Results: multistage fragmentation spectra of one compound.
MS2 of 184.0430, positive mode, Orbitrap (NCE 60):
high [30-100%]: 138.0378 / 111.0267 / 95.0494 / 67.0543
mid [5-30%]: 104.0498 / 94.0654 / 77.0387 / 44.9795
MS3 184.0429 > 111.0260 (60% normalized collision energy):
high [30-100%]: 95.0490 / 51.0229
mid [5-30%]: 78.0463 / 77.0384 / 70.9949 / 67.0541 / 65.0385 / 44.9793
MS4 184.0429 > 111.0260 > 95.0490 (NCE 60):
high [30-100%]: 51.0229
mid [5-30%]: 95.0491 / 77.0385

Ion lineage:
C8H10NO2S+ -(C2H3NO2)-> C6H7S+
Q: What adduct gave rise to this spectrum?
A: [M+H]+
Q: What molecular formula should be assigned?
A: C8H9NO2S
Q: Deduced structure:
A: C(=O)(O)C1CCCc2scnc21
